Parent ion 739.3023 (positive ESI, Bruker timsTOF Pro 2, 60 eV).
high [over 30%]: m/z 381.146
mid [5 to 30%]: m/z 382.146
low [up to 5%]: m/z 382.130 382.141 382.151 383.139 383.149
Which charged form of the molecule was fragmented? [2M+Na]+
Empirical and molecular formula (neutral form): C16H26N2O5S
